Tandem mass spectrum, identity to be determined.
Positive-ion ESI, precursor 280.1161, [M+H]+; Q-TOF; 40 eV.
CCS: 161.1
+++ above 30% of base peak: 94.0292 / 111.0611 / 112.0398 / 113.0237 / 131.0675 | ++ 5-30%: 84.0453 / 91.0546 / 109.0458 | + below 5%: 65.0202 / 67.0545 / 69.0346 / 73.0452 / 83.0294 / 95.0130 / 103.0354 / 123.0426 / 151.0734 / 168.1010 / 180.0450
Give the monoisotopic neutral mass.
279.1082
What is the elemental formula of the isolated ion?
C12H17F3NO3+
Fragmentation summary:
131.0675 C7H9F2+, 112.0398 C5H6NO2+, 94.0292 C5H4NO+
Formula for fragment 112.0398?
C5H6NO2+
Neutral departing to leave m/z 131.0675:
C5H8FNO3
Suggest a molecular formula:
C12H16F3NO3
Calculate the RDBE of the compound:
4
Groups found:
carboxylic acid, amide, trifluoromethyl
Resolved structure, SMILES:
O=C(O)C1CC1C(=O)NC1CCCC(C(F)(F)F)C1
